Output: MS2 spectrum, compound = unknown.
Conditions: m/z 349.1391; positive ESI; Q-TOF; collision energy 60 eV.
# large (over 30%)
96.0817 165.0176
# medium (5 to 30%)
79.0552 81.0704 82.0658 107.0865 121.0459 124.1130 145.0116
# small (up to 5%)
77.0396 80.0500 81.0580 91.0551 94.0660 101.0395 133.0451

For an [M+H]+ ion, the uncharged species has mass 349.1391 - 1.0073 = 348.1318 Da.
Of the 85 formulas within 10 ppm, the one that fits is C18H21FN2O2S (+3.0 ppm, RDBE 9).
Product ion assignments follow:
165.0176 C9H6FS+, loss of C9H16N2O2
124.1130 C8H14N+, loss of C10H8FNO2S
96.0817 C6H10N+, loss of C12H12FNO2S
82.0658 C5H8N+, loss of C13H14FNO2S
81.0704 C6H9+, loss of C12H13FN2O2S
81.0580 C5H7N+, loss of C13H15FNO2S
Here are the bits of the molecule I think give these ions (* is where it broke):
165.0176 *Cc1cc2cc(F)ccc2s1
124.1130 *C1CC2CCC(C1C)N2*
The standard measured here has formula C18H21FN2O2S and structure CC1C(O)CC2CCC1N2C(=O)NCc1cc2cc(F)ccc2s1.
